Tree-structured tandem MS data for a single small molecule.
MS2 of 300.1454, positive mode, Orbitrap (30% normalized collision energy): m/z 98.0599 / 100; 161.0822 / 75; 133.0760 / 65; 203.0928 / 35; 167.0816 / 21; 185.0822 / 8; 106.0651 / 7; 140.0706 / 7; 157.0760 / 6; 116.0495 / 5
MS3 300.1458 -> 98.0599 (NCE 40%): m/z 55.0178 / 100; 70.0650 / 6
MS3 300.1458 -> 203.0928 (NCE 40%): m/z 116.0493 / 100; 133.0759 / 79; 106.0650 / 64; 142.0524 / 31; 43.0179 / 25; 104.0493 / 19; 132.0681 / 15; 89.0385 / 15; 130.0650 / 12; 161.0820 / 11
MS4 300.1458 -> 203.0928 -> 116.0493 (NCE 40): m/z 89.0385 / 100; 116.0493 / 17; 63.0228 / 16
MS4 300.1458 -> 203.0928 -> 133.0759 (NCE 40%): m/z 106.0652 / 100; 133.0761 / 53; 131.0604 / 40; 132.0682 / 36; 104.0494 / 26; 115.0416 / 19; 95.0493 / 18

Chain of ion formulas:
C15H18N5O2+ -(C10H10N4O)-> C5H8NO+
C15H18N5O2+ -(C5H7NO)-> C10H11N4O+
So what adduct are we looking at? [M+H]+
So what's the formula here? C15H17N5O2
Give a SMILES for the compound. O=C(CC1CCCC(=O)N1)Nc1cn(-c2ccccc2)nn1
